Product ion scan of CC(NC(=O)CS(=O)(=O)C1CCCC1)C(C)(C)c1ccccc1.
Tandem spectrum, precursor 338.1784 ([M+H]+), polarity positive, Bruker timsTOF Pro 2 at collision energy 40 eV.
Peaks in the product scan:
91.0551 ... 100, 105.0706 ... 77 <C8H9+>, 105.9960 ... 9 <C2H4NO2S+>, 103.0552 ... 4 <C8H7+>, 79.0557 ... 4 <C6H7+>, 147.1173 ... 3 <C11H15+>, 124.0073 ... 3 <C2H6NO3S+>
CCS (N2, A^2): 179.5
